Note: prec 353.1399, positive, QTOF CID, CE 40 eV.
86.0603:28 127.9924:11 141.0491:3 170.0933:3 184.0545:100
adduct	[M+H]+
candidate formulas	C9H15F3N10O2 (-1.5 ppm), C14H20N6O3S (+2.5 ppm), C18H22ClFN2O2 (-7.8 ppm); 84 CHNOPSFCl formulas within 10 ppm
formula	C14H20N6O3S
smiles	Cc1noc(C2CC(O)CN2C(=O)Nc2nnc(C(C)(C)C)s2)n1
